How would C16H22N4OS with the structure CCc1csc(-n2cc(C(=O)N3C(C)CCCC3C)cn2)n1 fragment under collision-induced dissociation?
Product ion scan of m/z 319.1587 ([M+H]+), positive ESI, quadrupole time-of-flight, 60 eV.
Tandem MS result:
M/Z	82.996	84.004	85.012	86.019	97.012	107.061	110.007	113.030	124.022	139.033	146.072	151.033	154.044	164.005	178.044	179.028	189.078	206.039
Intensity	3.8	2.7	10.4	2.8	4.8	3.0	3.0	2.6	7.1	7.9	2.7	28.6	4.8	6.5	2.3	100.0	6.2	4.1
CCS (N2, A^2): 181.7
